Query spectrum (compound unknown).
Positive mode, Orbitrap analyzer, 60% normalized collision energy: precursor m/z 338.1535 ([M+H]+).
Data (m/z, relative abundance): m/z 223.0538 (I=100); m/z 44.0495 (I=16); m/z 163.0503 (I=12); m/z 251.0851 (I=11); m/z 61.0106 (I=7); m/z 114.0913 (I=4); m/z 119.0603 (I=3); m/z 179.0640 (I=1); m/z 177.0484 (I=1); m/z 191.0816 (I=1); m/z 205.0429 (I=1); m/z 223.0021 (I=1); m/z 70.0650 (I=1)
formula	C16H23N3O3S
groups	ester; tertiary amine; aniline nitrogen; benzene ring; morpholine
smiles	CCOC(=O)c1ccc(NC(=S)NCCN2CCOCC2)cc1
